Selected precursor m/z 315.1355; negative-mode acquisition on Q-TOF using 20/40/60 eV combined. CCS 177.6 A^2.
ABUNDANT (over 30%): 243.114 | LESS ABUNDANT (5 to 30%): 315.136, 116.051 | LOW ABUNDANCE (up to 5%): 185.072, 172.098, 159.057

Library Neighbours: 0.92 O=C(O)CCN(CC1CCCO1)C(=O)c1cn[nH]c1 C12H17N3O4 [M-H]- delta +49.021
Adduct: [M-H]-
Formula: C17H20N2O4
Fragments: 243.114 C14H15N2O2-; 116.051 C8H6N-
Smiles: O1CCC(N(CCC(=O)O)C(=O)c2ccc3[nH]ccc3c2)CC1
Name: 3-[1-(1H-indol-5-yl)-N-(oxan-4-yl)formamido]propanoic acid
